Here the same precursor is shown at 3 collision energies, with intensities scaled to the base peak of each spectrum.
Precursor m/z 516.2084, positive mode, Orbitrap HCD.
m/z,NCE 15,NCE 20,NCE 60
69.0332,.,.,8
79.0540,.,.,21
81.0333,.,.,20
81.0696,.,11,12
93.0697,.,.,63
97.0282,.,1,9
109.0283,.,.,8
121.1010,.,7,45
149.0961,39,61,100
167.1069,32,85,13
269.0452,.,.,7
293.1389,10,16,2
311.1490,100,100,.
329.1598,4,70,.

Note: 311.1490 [C16H23O6+] is the top peak at low CE, replaced by 149.0961 [C10H13O+] once the energy is high.
adduct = [M+NH4]+
formula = C23H30O12
smiles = C1(O)C(COC(=O)C2=CCC(C(C)(C)O)CC2)OC(Oc2c(O)cc(C(=O)O)cc2O)C(O)C1O
